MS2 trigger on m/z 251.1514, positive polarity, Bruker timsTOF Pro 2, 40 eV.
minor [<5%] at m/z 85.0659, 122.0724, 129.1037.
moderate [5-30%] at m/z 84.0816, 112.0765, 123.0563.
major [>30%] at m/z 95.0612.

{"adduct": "[M+H]+", "formula": "C12H18N4O2", "groups": "amide; lactam; pyrazole", "smiles": "Cc1cc(CC(=O)NC2CCC(=O)NC2C)n[nH]1"}
